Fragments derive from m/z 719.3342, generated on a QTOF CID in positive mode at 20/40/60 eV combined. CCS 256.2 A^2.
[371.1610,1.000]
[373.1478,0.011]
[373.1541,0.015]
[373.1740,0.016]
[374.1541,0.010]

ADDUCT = [2M+Na]+
FORMULA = C15H28N2O5S
